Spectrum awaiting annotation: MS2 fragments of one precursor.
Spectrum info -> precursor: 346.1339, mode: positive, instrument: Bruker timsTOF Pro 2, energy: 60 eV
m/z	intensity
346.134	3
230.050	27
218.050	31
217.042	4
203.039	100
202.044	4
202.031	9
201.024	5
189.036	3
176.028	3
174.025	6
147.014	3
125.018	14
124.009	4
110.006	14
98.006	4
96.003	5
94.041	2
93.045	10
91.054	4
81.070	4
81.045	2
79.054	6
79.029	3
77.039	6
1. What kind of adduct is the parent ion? [M+H]+
2. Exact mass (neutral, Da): 345.1259
3. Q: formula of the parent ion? C16H20N5O2S+
4. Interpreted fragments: 230.050 C10H8N5S+, 218.050 C9H8N5S+, 203.039 C9H7N4S+, 201.024 C9H5N4S+, 91.054 C7H7+, 81.070 C6H9+, 79.054 C6H7+, 77.039 C6H5+
5. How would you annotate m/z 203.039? C9H7N4S+
6. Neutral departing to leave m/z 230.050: C6H12O2
7. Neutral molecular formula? C16H19N5O2S
8. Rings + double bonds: 10
9. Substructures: alcohol; aniline nitrogen; thiophene
10. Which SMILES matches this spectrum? OCCC1(CNc2ccc3nnc(-c4ccsc4)n3n2)CCOC1
